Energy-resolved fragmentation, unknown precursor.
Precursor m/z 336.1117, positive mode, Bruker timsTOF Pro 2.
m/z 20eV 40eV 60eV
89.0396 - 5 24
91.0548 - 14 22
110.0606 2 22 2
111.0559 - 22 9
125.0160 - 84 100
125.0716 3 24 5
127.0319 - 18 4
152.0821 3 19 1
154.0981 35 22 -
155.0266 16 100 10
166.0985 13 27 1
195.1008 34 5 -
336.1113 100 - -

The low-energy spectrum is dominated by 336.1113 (C16H19ClN3O3+), the high-energy spectrum by 125.0160 (C7H6Cl+).
{"adduct": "[M+H]+", "formula": "C16H18ClN3O3", "smiles": "C(=O)(COc1ccc(Cl)cc1C)N1CCC(c2nc(C)no2)C1", "name": "2-(4-chloro-2-methylphenoxy)-1-[3-(3-methyl-1,2,4-oxadiazol-5-yl)pyrrolidin-1-yl]ethan-1-one"}
